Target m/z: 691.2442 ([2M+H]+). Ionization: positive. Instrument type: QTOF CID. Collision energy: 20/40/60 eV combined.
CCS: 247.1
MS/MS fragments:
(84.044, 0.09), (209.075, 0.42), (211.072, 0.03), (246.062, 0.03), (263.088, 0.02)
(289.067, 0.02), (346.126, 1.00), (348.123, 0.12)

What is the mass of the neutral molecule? 345.1181. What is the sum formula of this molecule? C14H23N3O3S2. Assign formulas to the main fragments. 346.126 C14H24N3O3S2+, 209.075 C10H13N2OS+, 84.044 C4H6NO+. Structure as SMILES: CCN(CC)S(=O)(=O)c1ccc(CCNC(=O)N2CCC2)s1. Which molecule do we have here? N-{2-[5-(diethylsulfamoyl)thiophen-2-yl]ethyl}azetidine-1-carboxamide.
